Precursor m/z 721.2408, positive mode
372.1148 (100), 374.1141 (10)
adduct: [2M+Na]+
formula: C20H19N3OS
precursor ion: C40H38N6NaO2S2+
instrument: Bruker timsTOF Pro 2
collision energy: stepped 20/40/60 eV
ccs: 266.2
